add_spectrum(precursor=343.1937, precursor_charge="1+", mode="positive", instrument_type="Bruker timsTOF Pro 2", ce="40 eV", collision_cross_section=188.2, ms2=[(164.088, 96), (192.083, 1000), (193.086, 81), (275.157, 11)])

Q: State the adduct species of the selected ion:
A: [M+H]+
Q: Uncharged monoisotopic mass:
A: 342.1856
Q: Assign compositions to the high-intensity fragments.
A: 192.083 C11H11FNO+; 164.088 C10H11FN+
Q: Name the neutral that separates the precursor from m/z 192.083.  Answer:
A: C8H13N3
Q: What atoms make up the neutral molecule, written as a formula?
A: C19H23FN4O
Q: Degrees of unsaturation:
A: 10
Q: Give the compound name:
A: 3-fluoro-N-[2-(1H-imidazol-1-yl)cyclopentyl]-4-(pyrrolidin-1-yl)benzamide
Q: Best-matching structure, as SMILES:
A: O=C(NC1CCCC1n1ccnc1)c1ccc(N2CCCC2)c(F)c1
